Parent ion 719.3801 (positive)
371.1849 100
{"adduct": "[2M+Na]+", "neutral_mass": "348.1950", "formula": "C21H24N4O", "fragments": "371.1849 C21H24N4NaO+", "instrument": "Bruker timsTOF Pro 2", "collision_energy": "40 eV", "ccs": "280.4"}
